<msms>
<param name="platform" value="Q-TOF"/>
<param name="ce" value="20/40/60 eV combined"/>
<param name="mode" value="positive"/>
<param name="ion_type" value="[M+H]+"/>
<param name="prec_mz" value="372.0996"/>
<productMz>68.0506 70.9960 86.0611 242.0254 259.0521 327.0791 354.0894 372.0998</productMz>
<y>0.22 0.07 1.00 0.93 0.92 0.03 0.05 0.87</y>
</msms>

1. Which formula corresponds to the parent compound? C16H16F3N3O2S
2. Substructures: amide; alcohol; secondary amine; benzene ring; pyrrolidine; thiazole; trifluoromethyl
3. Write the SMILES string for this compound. c1(CNC(=O)C2CC(O)CN2)csc(-c2ccc(C(F)(F)F)cc2)n1
